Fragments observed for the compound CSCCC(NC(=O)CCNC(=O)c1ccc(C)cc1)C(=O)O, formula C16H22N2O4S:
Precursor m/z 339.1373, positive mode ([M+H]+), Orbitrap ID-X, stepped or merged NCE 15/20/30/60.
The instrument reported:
large: m/z 119.0487,190.0857
medium: m/z 91.0538,109.0643,339.1370
small: m/z 148.0752
